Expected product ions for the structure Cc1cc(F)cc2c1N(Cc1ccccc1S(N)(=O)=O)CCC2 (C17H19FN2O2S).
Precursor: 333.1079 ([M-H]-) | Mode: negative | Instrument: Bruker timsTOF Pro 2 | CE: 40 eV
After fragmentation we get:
strong (>30%): 164.0882 169.0206 170.0276 162.0726 160.0571 333.1075 141.0017 105.0587
medium (5-30%): 168.0134 106.0663 93.0342
weak (<5%): 313.1027 79.9813 77.9659 92.0487 140.0512
